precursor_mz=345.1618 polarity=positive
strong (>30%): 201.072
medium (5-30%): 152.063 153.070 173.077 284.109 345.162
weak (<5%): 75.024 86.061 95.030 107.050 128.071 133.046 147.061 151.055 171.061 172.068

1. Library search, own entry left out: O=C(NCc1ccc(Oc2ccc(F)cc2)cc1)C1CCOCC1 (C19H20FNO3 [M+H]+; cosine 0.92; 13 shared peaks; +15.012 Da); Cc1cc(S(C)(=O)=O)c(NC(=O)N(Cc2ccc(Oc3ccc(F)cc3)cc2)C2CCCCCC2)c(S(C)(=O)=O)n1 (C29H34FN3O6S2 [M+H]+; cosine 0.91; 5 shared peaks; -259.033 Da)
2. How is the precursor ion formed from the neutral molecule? [M+H]+
3. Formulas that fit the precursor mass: C12H27ClFN4O2P (+0.3 ppm), C10H24N4O9 (+0.6 ppm), C14H25ClN6S (-1.4 ppm), C19H21FN2O3 (+2.6 ppm); 63 CHNOPSFCl formulas within 10 ppm
4. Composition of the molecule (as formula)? C19H21FN2O3
5. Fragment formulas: 201.072 C13H10FO+, 173.077 C12H10F+, 153.070 C12H9+
6. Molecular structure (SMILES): O=C(CC1CNCCO1)NCc1ccc(Oc2ccc(F)cc2)cc1
7. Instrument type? Bruker timsTOF Pro 2
8. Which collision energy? stepped 20/40/60 eV
9. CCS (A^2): 193.2
